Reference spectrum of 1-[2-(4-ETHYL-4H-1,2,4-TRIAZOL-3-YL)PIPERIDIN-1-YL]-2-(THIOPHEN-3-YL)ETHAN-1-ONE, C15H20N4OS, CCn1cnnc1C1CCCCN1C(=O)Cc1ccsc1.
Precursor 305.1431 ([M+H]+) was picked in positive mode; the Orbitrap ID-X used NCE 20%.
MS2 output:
strong (>30%): 84.0806 98.0711 305.1430
medium (5-30%): 181.1447 208.0790 222.0697
